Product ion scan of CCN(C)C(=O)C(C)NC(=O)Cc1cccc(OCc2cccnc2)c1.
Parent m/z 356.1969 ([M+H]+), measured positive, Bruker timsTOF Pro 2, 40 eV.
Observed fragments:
226.0872 <100>[C14H12NO2+] 198.0922 <53>[C13H12NO+] 93.0576 <39>[C6H7N+] 225.1034 <13>[C14H13N2O+] 92.0497 <9>[C6H6N+] 269.1289 <8>[C16H17N2O2+] 170.0974 <5>[C12H12N+] 197.0840 <3>[C13H11NO+] 181.0895 <3>[C13H11N+]
CCS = 179.8
